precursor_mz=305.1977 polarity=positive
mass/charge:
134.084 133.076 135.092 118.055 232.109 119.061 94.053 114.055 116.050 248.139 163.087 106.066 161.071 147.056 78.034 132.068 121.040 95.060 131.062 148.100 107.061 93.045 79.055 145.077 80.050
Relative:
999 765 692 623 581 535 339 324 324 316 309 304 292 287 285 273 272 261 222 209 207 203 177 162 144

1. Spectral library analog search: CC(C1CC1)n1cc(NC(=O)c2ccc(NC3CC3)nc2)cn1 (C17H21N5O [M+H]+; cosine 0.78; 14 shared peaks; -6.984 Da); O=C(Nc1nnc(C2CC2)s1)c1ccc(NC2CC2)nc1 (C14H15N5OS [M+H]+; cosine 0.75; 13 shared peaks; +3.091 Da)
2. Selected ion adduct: [M+H]+
3. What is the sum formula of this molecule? C16H24N4O2
4. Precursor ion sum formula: C16H25N4O2+
5. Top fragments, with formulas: 232.109 C12H14N3O2+; 135.092 C8H11N2+; 134.084 C8H10N2+; 133.076 C8H9N2+; 119.061 C7H7N2+; 116.050 C8H6N+; 114.055 C5H8NO2+; 94.053 C5H6N2+
6. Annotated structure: CC1CN(c2cc(C(=O)N3CCOCC3)ccn2)CC(C)N1
7. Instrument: Bruker timsTOF Pro 2
8. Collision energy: 60 eV
9. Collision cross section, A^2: 181.3
